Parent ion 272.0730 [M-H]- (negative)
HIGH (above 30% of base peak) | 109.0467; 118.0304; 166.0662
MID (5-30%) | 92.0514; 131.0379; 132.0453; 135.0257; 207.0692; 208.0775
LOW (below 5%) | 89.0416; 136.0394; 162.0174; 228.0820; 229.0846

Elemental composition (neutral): C15H12FNO3. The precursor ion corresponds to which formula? C15H11FNO3-. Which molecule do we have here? 4-[2-(2-fluorophenyl)acetamido]benzoic acid. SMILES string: O=C(Cc1ccccc1F)Nc1ccc(C(=O)O)cc1. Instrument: Bruker timsTOF Pro 2. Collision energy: 40 eV. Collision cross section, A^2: 163.2.
